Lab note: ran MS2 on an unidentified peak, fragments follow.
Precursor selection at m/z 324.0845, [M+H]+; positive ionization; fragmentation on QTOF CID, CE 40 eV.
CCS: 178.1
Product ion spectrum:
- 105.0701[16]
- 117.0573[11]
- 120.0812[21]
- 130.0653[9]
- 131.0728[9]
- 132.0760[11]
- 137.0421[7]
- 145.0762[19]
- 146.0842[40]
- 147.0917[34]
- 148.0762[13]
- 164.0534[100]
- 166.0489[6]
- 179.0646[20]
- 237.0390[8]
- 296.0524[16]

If [M+H]+ is correct, the neutral compound is 324.0845 - 1.0073 = 323.0772 Da.
The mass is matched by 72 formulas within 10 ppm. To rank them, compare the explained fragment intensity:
C11H10FN7O4 -1.9 ppm, 60%
C14H17N3O2S2 +3.1 ppm, 60%
C9H12F3N7OS -1.2 ppm, 59%
C12H14N5O4P -3.5 ppm, 59%
C7H14F4N5O3P +0.6 ppm, 57%
The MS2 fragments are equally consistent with C14H17N3O2S2 and with C11H10FN7O4; C14H17N3O2S2 is the formula (+3.1 ppm, RDBE 8).
Product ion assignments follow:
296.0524 C12H14N3O2S2+, loss of ethylene (C2H4)
120.0812 C8H10N+, loss of C6H8N2O2S2
105.0701 C8H9+, loss of C6H9N3O2S2
Structural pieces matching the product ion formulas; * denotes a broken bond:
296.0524 *OC(=O)CSc1nnc(Nc2cccc(C)c2C)s1
120.0812 *Nc1cccc(C)c1C
105.0701 *c1cccc(C)c1C
Assigned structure CCOC(=O)CSc1nnc(Nc2cccc(C)c2C)s1; molecular formula C14H17N3O2S2.
